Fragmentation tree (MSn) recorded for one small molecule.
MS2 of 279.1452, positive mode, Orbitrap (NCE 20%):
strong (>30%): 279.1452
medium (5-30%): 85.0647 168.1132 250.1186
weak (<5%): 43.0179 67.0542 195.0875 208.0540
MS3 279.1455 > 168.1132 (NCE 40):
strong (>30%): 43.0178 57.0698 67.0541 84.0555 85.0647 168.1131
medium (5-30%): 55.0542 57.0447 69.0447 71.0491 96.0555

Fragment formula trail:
C13H19N4O3+ -(C5H5NO2)-> C8H14N3O+
ADDUCT	[M+H]+
FORMULA	C13H18N4O3
SMILES	O=C1CC(C(=O)Nc2cnn(CC3CCCO3)c2)CN1
